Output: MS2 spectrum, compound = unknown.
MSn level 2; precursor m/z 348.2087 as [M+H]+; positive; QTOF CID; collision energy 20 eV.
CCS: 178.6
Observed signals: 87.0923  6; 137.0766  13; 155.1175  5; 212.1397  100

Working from [M+H]+: M = 348.2087 - 1.0073 = 347.2014 Da.
Exam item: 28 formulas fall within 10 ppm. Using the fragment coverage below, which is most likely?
C12H26FN9S -0.5 ppm, 100%
C19H26FN3O2 +1.5 ppm, 100%
C16H27F2N3O3 -1.8 ppm, 100%
C11H25N9O4 -4.4 ppm, 100%
Fragments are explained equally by C19H26FN3O2 and C11H25N9O4; identified formula C19H26FN3O2 (+1.5 ppm, RDBE 8).
Top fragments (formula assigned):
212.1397 C10H18N3O2+, loss of C9H9F
155.1175 C8H15N2O+, loss of C11H12FNO
137.0766 C9H10F+, loss of C10H17N3O2
87.0923 C4H11N2+, loss of C15H16FNO2
Candidate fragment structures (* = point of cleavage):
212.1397 *NCC(=O)N1CCN(C(=O)C2CC2)CC1
155.1175 *N1CCN(C(=O)C2CC2)CC1
137.0766 *C(C)(C)c1cccc(F)c1
87.0923 *N1CCN(*)CC1
Best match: c1ccc(C(C)(C)NCC(=O)N2CCN(C(=O)C3CC3)CC2)cc1F [C19H26FN3O2]
